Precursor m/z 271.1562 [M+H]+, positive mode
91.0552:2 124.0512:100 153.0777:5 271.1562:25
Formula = C15H18N4O
Fragments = 153.0777 C6H9N4O+, 124.0512 C5H6N3O+
Smiles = CC1CN(C(=O)Nc2cnn(C)c2)C1c1ccccc1
Instrument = Bruker timsTOF Pro 2
Collision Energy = 20 eV
Ccs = 170.5
